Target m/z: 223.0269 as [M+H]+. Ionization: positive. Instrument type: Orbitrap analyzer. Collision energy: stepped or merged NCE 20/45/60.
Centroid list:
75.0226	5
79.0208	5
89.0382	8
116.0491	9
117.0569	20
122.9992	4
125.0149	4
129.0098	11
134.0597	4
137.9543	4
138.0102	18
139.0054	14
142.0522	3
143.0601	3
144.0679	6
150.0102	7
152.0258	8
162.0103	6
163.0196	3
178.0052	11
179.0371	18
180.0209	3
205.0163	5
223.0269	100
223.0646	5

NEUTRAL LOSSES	CO2 (carbon dioxide) to 179.0371
FORMULA	C10H7ClN2O2
SMILES	O=C(O)c1cnn(-c2ccccc2Cl)c1
